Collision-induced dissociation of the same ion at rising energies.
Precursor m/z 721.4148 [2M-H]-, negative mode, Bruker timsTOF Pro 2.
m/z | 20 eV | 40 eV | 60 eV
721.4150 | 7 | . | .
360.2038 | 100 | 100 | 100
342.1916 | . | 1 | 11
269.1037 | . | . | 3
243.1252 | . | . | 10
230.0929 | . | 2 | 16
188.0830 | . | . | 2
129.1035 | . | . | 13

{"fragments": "360.2038 C18H26N5O3-; 230.0929 C12H12N3O2-; 129.1035 C6H13N2O-", "formula": "C18H27N5O3", "smiles": "Cc1nc2c(c(C)c1CCC(=O)NCC(=O)NC(C)(C)C)c(=O)[nH]n2C"}
